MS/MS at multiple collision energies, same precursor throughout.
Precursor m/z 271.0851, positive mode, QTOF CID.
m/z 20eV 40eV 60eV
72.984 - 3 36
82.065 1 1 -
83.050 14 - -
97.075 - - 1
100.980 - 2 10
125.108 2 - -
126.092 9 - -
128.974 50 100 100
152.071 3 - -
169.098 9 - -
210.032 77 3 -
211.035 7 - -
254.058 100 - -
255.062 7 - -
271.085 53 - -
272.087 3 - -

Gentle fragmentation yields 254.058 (C12H13ClNO3+) as the main ion, while stronger fragmentation makes 128.974 (C5H2ClO2+) the main ion.
1. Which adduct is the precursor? [M+H]+
2. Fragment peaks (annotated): 254.058 C12H13ClNO3+, 210.032 C10H9ClNO2+, 128.974 C5H2ClO2+, 83.050 C5H7O+, 72.984 C3H2Cl+
3. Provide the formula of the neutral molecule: C12H15ClN2O3
4. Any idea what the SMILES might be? O=C(c1ccc(Cl)o1)N1CCC(CC(N)=O)CC1
